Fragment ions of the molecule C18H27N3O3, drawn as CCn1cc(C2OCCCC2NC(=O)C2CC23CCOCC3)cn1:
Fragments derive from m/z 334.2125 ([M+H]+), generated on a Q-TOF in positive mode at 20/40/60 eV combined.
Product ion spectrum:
> 179.119|100.0
> 196.145|13.1
> 109.077|10.9
> 334.213|10.0
> 91.055|9.2
> 77.039|8.1
> 93.070|6.8
> 151.088|5.3
> 178.135|4.1
> 123.092|3.5
> 238.144|2.9
> 139.076|2.5
